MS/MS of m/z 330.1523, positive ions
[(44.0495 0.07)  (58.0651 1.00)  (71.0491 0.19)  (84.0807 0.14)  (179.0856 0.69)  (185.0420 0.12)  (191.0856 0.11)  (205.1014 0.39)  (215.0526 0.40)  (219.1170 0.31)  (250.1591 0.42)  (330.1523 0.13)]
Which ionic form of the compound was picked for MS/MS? [M+H]+
From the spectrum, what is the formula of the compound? C19H23NO2S
What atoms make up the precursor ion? C19H24NO2S+
Any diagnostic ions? 58.0651 = dimethyliminium
Q: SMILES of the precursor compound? CN(C)CCCC1c2ccccc2-c2ccccc2CS1(=O)=O
MS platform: Orbitrap ID-X
Which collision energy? NCE 45
